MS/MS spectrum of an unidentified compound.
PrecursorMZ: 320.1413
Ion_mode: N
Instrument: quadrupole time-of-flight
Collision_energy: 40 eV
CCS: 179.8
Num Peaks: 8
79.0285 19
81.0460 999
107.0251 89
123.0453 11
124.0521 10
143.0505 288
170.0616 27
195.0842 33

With [M-H]- as the ion type, we get M = 320.1413 + 1.0073 = 321.1486.
There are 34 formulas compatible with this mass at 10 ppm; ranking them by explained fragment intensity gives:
C13H25Cl2N5 -0.4 ppm, 100%
C12H19N9S +0.5 ppm, 100%
C19H19N3O2 +2.6 ppm, 100%
C14H20ClN7 +5.3 ppm, 100%
Fragment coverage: C19H19N3O2 equals C13H25Cl2N5. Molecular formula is C19H19N3O2 (+2.6 ppm, RDBE 12).
So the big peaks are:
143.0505 C10H7O-, loss of C9H11N3O
107.0251 C5H3N2O-, loss of C14H15NO
81.0460 C4H5N2-, loss of C15H13NO2
Proposed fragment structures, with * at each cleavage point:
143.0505 *Oc1c(*)ccc2ccccc12
107.0251 *C(=O)Cc1ccn[nH]1
81.0460 *Cc1ccn[nH]1
The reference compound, c1ccc2ccc3c(c2c1)OCCCC3NC(=O)Cc1ccn[nH]1, has the formula C19H19N3O2.
